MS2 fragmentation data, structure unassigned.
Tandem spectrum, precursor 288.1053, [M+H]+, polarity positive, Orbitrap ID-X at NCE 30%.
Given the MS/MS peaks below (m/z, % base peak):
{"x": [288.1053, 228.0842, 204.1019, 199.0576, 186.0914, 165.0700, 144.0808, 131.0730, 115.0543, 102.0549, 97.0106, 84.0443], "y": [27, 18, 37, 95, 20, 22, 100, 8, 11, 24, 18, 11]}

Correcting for [M+H]+, the parent compound comes out at 288.1053 - 1.0073 = 287.0980 Da.
Of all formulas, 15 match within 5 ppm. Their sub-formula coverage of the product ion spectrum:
C16H17NO2S +0.1 ppm, 100%
C7H19FN5O2PS -0.3 ppm, 100%
C13H18FNO3S -3.9 ppm, 58%
Tie-break: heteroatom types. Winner C16H17NO2S (+0.1 ppm, RDBE 9); runner-up C7H19FN5O2PS needs more element kinds.
Annotated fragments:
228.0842 C14H14NS+, loss of acetic acid (C2H4O2)
204.1019 C12H14NO2+, loss of C4H4S
199.0576 C13H11S+, loss of C3H7NO2
186.0914 C12H12NO+, loss of C4H6OS
144.0808 C10H10N+, loss of C6H8O2S
115.0543 C9H7+, loss of C7H11NO2S
102.0549 C4H8NO2+, loss of C12H10S
97.0106 C5H5S+, loss of C11H13NO2
84.0443 C4H6NO+, loss of C12H12OS
These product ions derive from O=C(O)CCN1CCc2ccccc2C1c1cccs1, molecular formula C16H17NO2S.
